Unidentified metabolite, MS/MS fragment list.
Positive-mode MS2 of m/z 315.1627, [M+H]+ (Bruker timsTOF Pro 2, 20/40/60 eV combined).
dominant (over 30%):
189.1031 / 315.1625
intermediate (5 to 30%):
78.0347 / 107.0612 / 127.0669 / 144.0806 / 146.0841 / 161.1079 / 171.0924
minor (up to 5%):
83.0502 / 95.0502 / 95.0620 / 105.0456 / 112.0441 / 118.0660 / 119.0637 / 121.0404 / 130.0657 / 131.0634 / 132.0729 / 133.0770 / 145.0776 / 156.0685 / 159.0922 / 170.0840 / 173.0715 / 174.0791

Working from [M+H]+: M = 315.1627 - 1.0073 = 314.1554 Da.
Candidates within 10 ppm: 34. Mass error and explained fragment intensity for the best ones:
C15H24FN2O2P -1.7 ppm, 86%
C17H19FN4O +3.6 ppm, 96%
C14H23FN4OS -7.1 ppm, 86%
C10H16F2N10 +8.5 ppm, 92%
m/z 121.0404 unexplained by C10H16F2N10; explained by C17H19FN4O as C6H5N2O+.
Note: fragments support C17H19FN4O best. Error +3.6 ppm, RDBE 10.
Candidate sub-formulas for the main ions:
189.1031 C11H13N2O+, loss of C6H7FN2
174.0791 C10H10N2O+, loss of C7H10FN2
161.1079 C10H13N2+, loss of C7H7FN2O
156.0685 C10H8N2+, loss of C7H12FN2O
146.0841 C9H10N2+, loss of C8H10FN2O
144.0806 C10H10N+, loss of C7H10FN3O
127.0669 C6H8FN2+, loss of C11H12N2O
Observed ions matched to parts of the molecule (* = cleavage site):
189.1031 *C(=O)C1CN(c2ccccn2)CC1C
174.0791 *C(=O)C1CN(c2ccccn2)CC1*
161.1079 *C1CN(c2ccccn2)CC1C
146.0841 *C1CN(c2ccccn2)CC1*
This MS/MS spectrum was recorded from c1cccnc1N1CC(C)C(C(=O)N(C)c2ncccc2F)C1, which has the formula C17H19FN4O.
